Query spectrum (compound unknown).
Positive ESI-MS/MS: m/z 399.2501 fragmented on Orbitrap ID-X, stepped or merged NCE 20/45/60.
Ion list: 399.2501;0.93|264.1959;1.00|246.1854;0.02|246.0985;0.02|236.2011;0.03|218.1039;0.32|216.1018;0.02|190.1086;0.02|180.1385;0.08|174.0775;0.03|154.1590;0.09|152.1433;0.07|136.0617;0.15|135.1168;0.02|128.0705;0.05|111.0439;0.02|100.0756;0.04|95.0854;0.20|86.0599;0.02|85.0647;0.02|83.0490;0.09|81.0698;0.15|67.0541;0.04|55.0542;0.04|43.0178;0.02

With [M+H]+ as the ion type, we get M = 399.2501 - 1.0073 = 398.2428.
Accurate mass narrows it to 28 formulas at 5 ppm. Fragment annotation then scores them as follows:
C21H30N6O2 -0.5 ppm, 100%
C12H32FN10O2P -0.8 ppm, 92%
C19H35N4O3P -4.7 ppm, 91%
In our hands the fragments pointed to C21H30N6O2: -0.5 ppm, RDBE 10.
Subformula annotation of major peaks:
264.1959 C16H26NO2+, loss of C5H5N5
218.1039 C10H12N5O+, loss of C11H19NO
154.1590 C10H20N+, loss of C11H11N5O2
136.0617 C5H6N5+, loss of C16H25NO2; protonated adenine
95.0854 C7H11+, loss of C14H20N6O2
83.0490 C5H7O+, loss of C16H24N6O
81.0698 C6H9+, loss of C15H22N6O2
Answer: C21H30N6O2, c12ncn(CC3CCC(C(=O)N4CCCC5(CCCCC5)C4)O3)c1ncnc2N
Chiral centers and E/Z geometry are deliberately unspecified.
